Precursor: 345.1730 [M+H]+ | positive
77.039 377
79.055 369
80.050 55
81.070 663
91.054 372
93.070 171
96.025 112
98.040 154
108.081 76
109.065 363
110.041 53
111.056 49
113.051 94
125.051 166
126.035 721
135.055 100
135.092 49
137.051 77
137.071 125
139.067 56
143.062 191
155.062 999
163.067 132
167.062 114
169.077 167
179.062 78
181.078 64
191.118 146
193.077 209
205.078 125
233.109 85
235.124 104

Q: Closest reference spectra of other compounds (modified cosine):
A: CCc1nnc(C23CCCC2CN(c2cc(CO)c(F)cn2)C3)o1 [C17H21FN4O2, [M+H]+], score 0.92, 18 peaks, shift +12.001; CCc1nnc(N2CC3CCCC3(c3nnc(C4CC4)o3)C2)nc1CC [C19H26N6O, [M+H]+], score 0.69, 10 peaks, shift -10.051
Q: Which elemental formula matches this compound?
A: C18H21FN4O2
Q: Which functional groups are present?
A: alcohol, pyridine, pyrrolidine, aryl fluoride
Q: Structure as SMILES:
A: OCc1cc(N2CC3CCCC3(c3nnc(C4CC4)o3)C2)ncc1F
Q: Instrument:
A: Bruker timsTOF Pro 2
Q: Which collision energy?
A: 60 eV
Q: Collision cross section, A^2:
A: 183.4
